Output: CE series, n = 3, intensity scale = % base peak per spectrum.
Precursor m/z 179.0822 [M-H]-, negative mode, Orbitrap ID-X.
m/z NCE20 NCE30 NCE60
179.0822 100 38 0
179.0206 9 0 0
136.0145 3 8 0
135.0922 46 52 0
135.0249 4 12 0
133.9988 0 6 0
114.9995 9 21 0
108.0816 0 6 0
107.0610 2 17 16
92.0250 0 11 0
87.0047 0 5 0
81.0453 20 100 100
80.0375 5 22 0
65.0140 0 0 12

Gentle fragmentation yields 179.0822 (C9H11N2O2-) as the main ion, while stronger fragmentation makes 81.0453 (C4H5N2-) the main ion.
Major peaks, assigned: 135.0922 C8H11N2-, 107.0610 C6H7N2-, 81.0453 C4H5N2-, 80.0375 C4H4N2-, 65.0140 C3HN2-
From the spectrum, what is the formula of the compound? C9H12N2O2
Suggested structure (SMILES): O=C(O)CC1CCn2cncc2C1
